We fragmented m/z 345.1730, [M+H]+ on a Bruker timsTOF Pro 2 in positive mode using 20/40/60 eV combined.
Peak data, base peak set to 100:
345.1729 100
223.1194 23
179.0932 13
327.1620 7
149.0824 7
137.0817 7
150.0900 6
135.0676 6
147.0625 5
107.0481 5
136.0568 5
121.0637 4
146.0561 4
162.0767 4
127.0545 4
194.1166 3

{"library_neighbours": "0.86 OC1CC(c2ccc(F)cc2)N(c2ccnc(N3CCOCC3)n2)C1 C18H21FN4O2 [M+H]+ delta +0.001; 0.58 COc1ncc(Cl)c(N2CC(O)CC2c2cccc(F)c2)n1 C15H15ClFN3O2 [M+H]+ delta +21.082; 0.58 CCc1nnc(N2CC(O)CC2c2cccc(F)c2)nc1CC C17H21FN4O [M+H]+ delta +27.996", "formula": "C18H21FN4O2", "smiles": "OC1CC(c2cccc(F)c2)N(c2ccnc(N3CCOCC3)n2)C1"}
